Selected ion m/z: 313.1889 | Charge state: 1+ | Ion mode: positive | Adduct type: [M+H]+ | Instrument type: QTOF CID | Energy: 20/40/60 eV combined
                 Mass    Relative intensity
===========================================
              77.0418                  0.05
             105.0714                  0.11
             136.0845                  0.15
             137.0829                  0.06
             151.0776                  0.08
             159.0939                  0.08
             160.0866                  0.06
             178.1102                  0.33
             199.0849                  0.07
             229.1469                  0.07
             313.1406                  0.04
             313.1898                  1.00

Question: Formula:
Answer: C15H20N8
Question: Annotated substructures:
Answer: aniline nitrogen, pyrimidine
Question: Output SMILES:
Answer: c12ncnn1c(NC1CCc3nc(C)nn3C1)cc(CCC)n2
